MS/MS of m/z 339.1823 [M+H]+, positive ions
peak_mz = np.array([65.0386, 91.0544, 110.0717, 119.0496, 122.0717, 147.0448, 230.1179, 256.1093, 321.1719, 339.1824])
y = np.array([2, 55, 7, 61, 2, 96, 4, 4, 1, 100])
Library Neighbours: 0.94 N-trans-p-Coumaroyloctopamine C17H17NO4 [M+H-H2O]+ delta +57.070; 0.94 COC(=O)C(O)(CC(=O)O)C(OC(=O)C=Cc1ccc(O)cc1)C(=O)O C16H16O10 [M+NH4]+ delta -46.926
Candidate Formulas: C16H23FN4O3 (-1.2 ppm), C19H22N4O2 (+2.2 ppm), C14H28FN2O4P (-6.1 ppm), C16H28F2O3S (+6.8 ppm), C12H27FN6S2 (+8.2 ppm); 38 CHNOPSFCl formulas within 10 ppm
Formula: C19H22N4O2
Diagnostic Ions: 91.0544 = benzyl/tropylium
Smiles: Cc1ccc(NC2CCN(C(=O)c3ccc4c(c3)COC4)CC2)nn1
Instrument: Bruker timsTOF Pro 2
Collision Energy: 20/40/60 eV combined
Ccs: 184.5
